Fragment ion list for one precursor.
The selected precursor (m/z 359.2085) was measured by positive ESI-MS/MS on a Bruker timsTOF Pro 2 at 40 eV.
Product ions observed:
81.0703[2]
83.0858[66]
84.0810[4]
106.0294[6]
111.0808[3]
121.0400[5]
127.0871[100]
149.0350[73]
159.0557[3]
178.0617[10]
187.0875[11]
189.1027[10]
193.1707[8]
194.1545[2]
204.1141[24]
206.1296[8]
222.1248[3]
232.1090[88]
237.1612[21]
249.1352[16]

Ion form [M+H]+; neutral M computed as 359.2085 - 1.0073 = 358.2012.
The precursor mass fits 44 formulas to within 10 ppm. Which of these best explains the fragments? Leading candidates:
C12H26N10OS +0.1 ppm, 81%
C19H26N4O3 +2.0 ppm, 100%
C14H27ClN8O +4.4 ppm, 90%
Final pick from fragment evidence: C19H26N4O3, at +2.0 ppm, RDBE 9.
Interpretation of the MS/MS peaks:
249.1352 C12H17N4O2+, loss of C7H10O
237.1612 C13H21N2O2+, loss of C6H6N2O
232.1090 C12H14N3O2+, loss of C7H13NO
204.1141 C11H14N3O+, loss of C8H13NO2
189.1027 C11H13N2O+, loss of C8H14N2O2
187.0875 C11H11N2O+, loss of C8H16N2O2
149.0350 C7H5N2O2+, loss of C12H22N2O
127.0871 C6H11N2O+, loss of C13H16N2O2
83.0858 C6H11+, loss of C13H16N4O3
The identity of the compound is NC(=O)c1ccc(C(=O)N2CCC(NC(=O)C3CCCCC3)CC2)cn1, formula C19H26N4O3.
